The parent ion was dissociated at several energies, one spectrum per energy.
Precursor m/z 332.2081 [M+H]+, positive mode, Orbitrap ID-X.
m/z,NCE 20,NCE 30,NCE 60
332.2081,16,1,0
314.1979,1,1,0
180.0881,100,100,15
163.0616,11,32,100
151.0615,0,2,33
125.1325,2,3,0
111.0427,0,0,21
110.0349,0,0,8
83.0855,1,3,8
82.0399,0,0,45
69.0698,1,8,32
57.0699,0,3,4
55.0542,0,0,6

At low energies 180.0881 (C7H10N5O+) dominates the spectrum; 163.0616 (C7H7N4O+) does so at high energies.
Question: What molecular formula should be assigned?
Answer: C17H25N5O2
Question: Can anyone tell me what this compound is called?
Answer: (1r,4r)-N-(2-{8-oxo-7H,8H-[1,2,4]triazolo[4,3-a]pyrazin-3-yl}ethyl)-4-(propan-2-yl)cyclohexane-1-carboxamide
Question: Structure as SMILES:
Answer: CC(C)C1CCC(C(=O)NCCc2nnc3c(=O)[nH]ccn23)CC1
